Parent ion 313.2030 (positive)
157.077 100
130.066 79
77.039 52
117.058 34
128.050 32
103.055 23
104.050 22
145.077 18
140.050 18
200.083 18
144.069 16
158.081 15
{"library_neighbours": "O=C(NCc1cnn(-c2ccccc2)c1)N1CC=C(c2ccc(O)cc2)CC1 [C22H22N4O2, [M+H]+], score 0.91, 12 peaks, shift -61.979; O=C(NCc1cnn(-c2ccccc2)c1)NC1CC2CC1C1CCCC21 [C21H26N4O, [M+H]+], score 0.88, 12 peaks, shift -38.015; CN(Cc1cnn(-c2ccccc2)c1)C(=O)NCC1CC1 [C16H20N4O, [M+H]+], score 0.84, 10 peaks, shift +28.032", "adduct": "[M+H]+", "neutral_mass": "312.1950", "formula": "C18H24N4O", "diagnostic_ions": "77.039 = phenyl", "rdbe": "9", "smiles": "CC1CCCN(C(=O)NCc2cnn(-c3ccccc3)c2)CC1", "instrument": "Bruker timsTOF Pro 2", "collision_energy": "60 eV", "ccs": "183.8"}
